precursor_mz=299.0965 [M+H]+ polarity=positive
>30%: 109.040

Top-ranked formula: C15H14N4OS. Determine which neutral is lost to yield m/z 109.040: C10H10N2S. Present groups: amide; benzene ring; pyrazole; thiazole. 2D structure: Cn1cc(C(=O)Nc2nc(Cc3ccccc3)cs2)cn1. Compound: N-(4-benzyl-1,3-thiazol-2-yl)-1-methyl-1H-pyrazole-4-carboxamide. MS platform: Bruker timsTOF Pro 2. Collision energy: 40 eV. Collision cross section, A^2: 170.9.
